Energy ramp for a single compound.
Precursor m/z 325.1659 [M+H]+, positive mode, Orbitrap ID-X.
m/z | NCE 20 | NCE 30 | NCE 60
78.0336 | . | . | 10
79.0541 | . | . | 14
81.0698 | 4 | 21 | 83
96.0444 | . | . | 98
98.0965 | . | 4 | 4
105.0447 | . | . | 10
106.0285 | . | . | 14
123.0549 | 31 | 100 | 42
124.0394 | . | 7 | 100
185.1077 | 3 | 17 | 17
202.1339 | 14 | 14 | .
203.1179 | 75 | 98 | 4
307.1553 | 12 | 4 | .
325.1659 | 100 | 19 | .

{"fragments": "307.1553 C18H19N4O+; 203.1179 C12H15N2O+; 202.1339 C12H16N3+; 185.1077 C12H13N2+; 123.0549 C6H7N2O+; 106.0285 C6H4NO+; 96.0444 C5H6NO+; 81.0698 C6H9+", "formula": "C18H20N4O2", "smiles": "O=C(NC1CCCCC1NC(=O)c1ccccn1)c1ccccn1"}
